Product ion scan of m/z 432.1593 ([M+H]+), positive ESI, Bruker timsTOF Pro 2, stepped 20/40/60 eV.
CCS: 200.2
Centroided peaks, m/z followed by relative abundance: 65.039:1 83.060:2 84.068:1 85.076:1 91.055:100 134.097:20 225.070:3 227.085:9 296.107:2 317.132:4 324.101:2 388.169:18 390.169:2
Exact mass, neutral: 431.1515. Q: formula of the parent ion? C21H26N3O5S+. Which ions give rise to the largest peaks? 388.169 C20H26N3O3S+; 227.085 C10H15N2O2S+; 134.097 C9H12N+; 91.055 C7H7+. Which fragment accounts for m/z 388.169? C20H26N3O3S+. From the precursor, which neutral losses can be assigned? CO2 (carbon dioxide) to 388.169. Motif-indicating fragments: 91.055 = benzyl/tropylium. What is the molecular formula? C21H25N3O5S. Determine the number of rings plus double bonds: 11. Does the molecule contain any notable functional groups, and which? amide, sulfonamide, carbamate, benzene ring, piperazine. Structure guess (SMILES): CC(NC(=O)OCc1ccccc1)C(=O)N1CCN(S(=O)(=O)c2ccccc2)CC1.
